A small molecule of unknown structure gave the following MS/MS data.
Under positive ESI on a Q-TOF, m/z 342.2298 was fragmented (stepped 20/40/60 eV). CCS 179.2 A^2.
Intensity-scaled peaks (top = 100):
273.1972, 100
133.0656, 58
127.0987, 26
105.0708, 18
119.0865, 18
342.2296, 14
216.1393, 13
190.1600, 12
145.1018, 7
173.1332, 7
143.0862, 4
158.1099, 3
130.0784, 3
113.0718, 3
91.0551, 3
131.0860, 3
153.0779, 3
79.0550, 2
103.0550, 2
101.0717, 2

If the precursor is [M+H]+, then M = 342.2298 - 1.0073 = 341.2225 Da.
Exam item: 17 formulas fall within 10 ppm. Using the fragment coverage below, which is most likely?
C16H28FN5O2 -0.5 ppm, 93%
C19H27N5O +2.8 ppm, 99%
C16H31N5OS -7.1 ppm, 58%
Fragment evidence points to C19H27N5O; deviation +2.8 ppm, 9 rings plus double bonds.
MS2 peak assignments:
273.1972 C17H25N2O+, loss of C2H3N3
216.1393 C14H18NO+, loss of C5H10N4
127.0987 C5H11N4+, loss of C14H17NO
119.0865 C9H11+, loss of C10H17N5O
105.0708 C8H9+, loss of C11H19N5O
Matched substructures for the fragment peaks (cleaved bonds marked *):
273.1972 *CC(C)NC(=O)N1CCCCC1c1cccc(C)c1C
216.1393 *C(=O)N1CCCCC1c1cccc(C)c1C
127.0987 *NC(C)Cn1cncn1
119.0865 *C(*)c1cccc(C)c1C
The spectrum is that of 2-(2,3-dimethylphenyl)-N-[1-(1H-1,2,4-triazol-1-yl)propan-2-yl]piperidine-1-carboxamide, C19H27N5O, SMILES c1(C)c(C)cccc1C1CCCCN1C(=O)NC(C)Cn1cncn1.
